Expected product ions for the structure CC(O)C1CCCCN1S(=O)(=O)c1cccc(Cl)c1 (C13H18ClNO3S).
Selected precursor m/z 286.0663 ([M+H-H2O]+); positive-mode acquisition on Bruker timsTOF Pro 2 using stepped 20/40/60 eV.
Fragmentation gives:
75.024  31, 82.066  30, 110.097  57, 111.000  100
111.106  27, 174.962  14, 286.067  92
